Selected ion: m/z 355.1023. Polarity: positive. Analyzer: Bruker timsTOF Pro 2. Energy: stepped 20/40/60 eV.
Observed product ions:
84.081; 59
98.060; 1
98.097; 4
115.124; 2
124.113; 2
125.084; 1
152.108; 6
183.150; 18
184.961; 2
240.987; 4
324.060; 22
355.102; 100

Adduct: [M+H]+
Formula: C16H23BrN2O2
Smiles: CNC1CCCN(C(=O)CCCOc2ccccc2Br)C1
